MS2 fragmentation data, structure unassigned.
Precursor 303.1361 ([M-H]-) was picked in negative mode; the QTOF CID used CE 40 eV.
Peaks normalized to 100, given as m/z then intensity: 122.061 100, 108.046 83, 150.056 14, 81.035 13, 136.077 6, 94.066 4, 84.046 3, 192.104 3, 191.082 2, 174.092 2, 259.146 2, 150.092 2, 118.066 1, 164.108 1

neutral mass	304.1423
precursor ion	C16H19N2O4-
fragments	150.056 C8H8NO2-; 122.061 C7H8NO-; 108.046 C6H6NO-
formula	C16H20N2O4
rdbe	8
groups	carboxylic acid, amide, pyrrolidine
smiles	Cc1nc(C2CC2)oc1C(=O)N1CC2CCCC2C1C(=O)O
